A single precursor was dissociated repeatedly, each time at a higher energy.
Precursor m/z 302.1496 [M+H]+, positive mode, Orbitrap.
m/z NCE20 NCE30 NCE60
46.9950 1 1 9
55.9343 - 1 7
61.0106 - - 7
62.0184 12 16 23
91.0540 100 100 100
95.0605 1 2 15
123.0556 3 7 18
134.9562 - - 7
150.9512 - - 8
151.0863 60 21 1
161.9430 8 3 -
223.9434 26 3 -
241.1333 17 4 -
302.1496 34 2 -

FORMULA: C16H19N3O3
SMILES: Cn1cc(C2CCOC2C(=O)NOCc2ccccc2)cn1
